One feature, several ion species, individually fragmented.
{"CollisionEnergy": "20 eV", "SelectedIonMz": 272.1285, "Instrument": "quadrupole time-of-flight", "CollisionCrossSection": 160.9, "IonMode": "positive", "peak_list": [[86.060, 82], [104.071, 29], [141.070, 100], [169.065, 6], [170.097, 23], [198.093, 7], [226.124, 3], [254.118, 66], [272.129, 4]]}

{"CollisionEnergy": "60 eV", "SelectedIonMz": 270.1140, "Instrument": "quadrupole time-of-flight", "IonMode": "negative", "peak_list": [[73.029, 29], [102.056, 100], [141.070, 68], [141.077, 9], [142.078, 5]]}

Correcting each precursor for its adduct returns 271.1212 from 272.1285 as [M+H]+, 271.1213 from 270.1140 as [M-H]-.
Q: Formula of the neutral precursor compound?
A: C16H17NO3
Q: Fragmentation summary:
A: from the [M-H]- precursor, 142.078 C11H10-; 141.070 C11H9-; 102.056 C4H8NO2-; 73.029 C3H5O2-
Q: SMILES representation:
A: CC(CNC(=O)Cc1cccc2ccccc12)C(=O)O
